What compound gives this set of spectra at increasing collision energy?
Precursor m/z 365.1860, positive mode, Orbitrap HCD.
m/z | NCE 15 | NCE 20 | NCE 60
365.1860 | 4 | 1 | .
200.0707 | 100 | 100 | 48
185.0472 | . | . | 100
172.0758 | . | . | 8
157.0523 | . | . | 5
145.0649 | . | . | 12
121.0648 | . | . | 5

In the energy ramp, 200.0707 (C12H10NO2+) starts as the base peak and 185.0472 (C11H7NO2+) ends as it.
- Which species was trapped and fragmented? [M+H]+
- Key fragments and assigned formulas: 200.0707 C12H10NO2+; 185.0472 C11H7NO2+; 145.0649 C10H9O+
- Formula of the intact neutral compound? C22H24N2O3
- Canonical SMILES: CCOc1ccccc1CCNC(=O)C=Cc1c[nH]c2c(OC)cccc12
